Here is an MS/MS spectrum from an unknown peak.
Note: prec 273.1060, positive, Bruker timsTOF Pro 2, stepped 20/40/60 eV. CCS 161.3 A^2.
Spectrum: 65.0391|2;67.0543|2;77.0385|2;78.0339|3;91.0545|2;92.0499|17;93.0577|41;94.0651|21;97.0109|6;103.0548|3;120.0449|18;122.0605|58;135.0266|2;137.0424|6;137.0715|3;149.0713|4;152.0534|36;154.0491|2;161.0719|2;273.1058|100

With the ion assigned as [M+H]+, the free molecule has mass 273.1060 - 1.0073 = 272.0987.
At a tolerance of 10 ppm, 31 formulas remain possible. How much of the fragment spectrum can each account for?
C15H16N2OS +1.4 ppm, 99%
C12H17FN2O2S -2.8 ppm, 99%
C12H14F2N2O3 +5.4 ppm, 77%
C11H16N2O6 -7.8 ppm, 77%
Equal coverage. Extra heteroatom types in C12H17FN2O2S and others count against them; C15H16N2OS stands (+1.4 ppm, RDBE 9).
How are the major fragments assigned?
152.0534 C8H10NS+, loss of C7H7NO
122.0605 C7H8NO+, loss of C8H9NS
120.0449 C7H6NO+, loss of C8H11NS
94.0651 C6H8N+, loss of C9H9NOS
93.0577 C6H7N+, loss of C9H10NOS
Taken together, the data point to Cc1ccc(C(=O)N2CCCC2c2ccsc2)cn1 (C15H16N2OS).
